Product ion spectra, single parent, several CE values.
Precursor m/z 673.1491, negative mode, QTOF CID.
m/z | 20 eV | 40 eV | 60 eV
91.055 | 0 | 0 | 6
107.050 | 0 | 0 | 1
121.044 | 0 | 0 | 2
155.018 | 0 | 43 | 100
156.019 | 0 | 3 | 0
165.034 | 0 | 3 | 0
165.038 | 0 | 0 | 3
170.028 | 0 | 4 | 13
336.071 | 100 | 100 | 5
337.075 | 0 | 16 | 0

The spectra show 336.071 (C16H15FNO4S-) as the strongest signal at low energy, with 155.018 (C7H7O2S-) taking its place at high energy.
{"adduct": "[2M-H]-", "fragments": "336.071 C16H15FNO4S-; 170.028 C7H8NO2S-; 155.018 C7H7O2S-", "formula": "C16H16FNO4S", "smiles": "Cc1ccc(S(=O)(=O)NC(Cc2ccc(F)cc2)C(=O)O)cc1"}
